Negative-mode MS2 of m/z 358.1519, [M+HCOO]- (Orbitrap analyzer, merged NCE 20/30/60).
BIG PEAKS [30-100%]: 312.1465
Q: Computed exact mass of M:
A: 313.1539
Q: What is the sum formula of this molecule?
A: C16H19N5O2
Q: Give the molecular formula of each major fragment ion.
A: 312.1465 C16H18N5O2-
Q: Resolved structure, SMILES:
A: CNC(=O)C1CCCCN1C(=O)c1cccc(-c2ncn[nH]2)c1
